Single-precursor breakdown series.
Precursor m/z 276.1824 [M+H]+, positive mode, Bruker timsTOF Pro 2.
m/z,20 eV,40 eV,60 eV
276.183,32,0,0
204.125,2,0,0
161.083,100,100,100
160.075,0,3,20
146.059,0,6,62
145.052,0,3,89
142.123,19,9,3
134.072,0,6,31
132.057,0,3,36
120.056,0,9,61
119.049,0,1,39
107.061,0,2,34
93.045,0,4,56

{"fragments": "161.083 C8H9N4+; 145.052 C7H5N4+; 142.123 C8H16NO+; 134.072 C7H8N3+; 132.057 C7H6N3+; 120.056 C6H6N3+; 107.061 C6H7N2+; 93.045 C5H5N2+", "formula": "C14H21N5O", "smiles": "CN(CCN1CCOC(C)(C)C1)c1nccnc1C#N", "name": "3-{[2-(2,2-dimethylmorpholin-4-yl)ethyl](methyl)amino}pyrazine-2-carbonitrile"}
